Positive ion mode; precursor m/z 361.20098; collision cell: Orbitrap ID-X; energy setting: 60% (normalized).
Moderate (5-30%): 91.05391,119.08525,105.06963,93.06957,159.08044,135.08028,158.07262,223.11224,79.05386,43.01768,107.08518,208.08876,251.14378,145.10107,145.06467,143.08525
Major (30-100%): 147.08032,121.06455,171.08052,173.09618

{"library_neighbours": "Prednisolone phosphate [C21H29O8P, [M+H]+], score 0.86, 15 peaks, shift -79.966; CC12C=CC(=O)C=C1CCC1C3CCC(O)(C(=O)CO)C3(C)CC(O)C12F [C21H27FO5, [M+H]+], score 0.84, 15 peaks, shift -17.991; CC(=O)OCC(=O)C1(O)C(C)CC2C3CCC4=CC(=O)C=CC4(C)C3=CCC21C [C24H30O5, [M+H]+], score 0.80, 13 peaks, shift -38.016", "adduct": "[M+H]+", "formula": "C21H28O5", "smiles": "CC12C=CC(=O)C=C1CCC1C2C(O)CC2(C)C1CCC2(O)C(=O)CO", "name": "prednisolone"}
